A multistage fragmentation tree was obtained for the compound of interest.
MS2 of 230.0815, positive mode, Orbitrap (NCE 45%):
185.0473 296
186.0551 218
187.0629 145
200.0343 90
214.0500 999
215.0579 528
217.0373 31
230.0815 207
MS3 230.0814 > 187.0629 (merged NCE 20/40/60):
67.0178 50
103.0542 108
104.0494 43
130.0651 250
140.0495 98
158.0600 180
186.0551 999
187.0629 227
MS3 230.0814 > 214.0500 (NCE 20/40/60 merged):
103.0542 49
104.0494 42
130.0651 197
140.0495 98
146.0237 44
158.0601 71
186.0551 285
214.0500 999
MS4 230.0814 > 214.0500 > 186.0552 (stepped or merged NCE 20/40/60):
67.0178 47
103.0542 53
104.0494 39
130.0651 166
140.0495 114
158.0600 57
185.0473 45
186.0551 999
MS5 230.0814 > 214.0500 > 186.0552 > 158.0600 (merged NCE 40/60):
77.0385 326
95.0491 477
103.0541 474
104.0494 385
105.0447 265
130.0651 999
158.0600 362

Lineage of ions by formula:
C13H12NO3+ -(C2H3O)-> C11H9NO2+
C13H12NO3+ -(CH4)-> C12H8NO3+ -(CO)-> C11H8NO2+ -(CO)-> C10H8NO+
Question: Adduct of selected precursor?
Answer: [M+H]+
Question: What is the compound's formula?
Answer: C13H11NO3
Question: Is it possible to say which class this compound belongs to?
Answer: Furanoquinolines
Question: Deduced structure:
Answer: c12nc3ccc(OC)cc3c(OC)c1cco2
Question: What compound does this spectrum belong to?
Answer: Pteleine
